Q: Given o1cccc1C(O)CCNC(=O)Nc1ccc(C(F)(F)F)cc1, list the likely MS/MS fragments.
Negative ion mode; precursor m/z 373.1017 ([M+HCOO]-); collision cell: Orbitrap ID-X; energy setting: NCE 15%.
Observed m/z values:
44.0138 : 28 CH2NO- / 160.0375 : 1000 C7H5F3N- / 166.0505 : 92 C8H8NO3- / 327.0960 : 460 C15H14F3N2O3-
